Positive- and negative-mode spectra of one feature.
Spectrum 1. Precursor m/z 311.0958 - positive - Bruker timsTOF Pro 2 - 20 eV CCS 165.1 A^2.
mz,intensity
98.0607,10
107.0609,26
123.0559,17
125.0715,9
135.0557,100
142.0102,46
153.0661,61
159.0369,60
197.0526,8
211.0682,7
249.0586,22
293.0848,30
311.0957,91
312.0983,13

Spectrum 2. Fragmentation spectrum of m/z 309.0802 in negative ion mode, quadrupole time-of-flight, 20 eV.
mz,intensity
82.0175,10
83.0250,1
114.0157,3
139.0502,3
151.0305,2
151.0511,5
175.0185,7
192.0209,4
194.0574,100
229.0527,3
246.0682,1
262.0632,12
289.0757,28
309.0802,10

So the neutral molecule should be 310.0885 from 311.0958 as [M+H]+, 310.0875 from 309.0802 as [M-H]-.
Question: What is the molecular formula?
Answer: C13H12F2N4O3
Question: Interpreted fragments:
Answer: from the [M-H]- precursor, 289.0757 C13H10FN4O3-, 262.0632 C12H9FN3O3-, 194.0574 C8H8N3O3-, 151.0511 C7H7N2O2-, 82.0175 C3H2N2O-
Question: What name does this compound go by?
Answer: 3,5-difluoro-N-[(3S,4S)-4-(1H-pyrazol-4-yloxy)oxolan-3-yl]pyridine-2-carboxamide
Question: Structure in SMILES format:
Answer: N(C(=O)c1ncc(F)cc1F)C1COCC1Oc1cn[nH]c1
